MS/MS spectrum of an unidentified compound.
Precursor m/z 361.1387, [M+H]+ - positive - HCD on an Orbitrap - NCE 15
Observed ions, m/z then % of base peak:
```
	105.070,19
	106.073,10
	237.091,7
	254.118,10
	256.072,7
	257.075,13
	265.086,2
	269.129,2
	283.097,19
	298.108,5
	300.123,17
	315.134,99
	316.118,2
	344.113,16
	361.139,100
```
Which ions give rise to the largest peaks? 344.113 C18H18NO6+; 315.134 C17H19N2O4+; 300.123 C17H18NO4+; 283.097 C17H15O4+; 254.118 C16H16NO2+. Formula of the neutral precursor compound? C18H20N2O6. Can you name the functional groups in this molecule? carboxylic acid; phenol; primary amine; benzene ring. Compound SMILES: NC(Cc1ccc(O)c(-c2cc(CC(N)C(=O)O)ccc2O)c1)C(=O)O. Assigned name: L,L-dityrosine.
